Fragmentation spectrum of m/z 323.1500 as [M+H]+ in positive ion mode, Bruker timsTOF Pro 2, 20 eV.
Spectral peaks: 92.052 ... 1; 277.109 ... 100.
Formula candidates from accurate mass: C10H19F5N4O2 (-0.3 ppm), C18H18N4O2 (-0.8 ppm), C11H15FN10O (+4.0 ppm), C7H21ClF2N8O2 (-5.2 ppm), C14H14N10 (+7.6 ppm); 37 CHNOPSFCl formulas within 10 ppm
What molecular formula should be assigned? C18H18N4O2
Neutral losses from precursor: C2H6O (ethanol) to 277.109
What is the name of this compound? N-[3-(ethoxymethyl)phenyl]-1-phenyl-1H-1,2,4-triazole-3-carboxamide
Connectivity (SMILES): CCOCc1cccc(NC(=O)c2ncn(-c3ccccc3)n2)c1
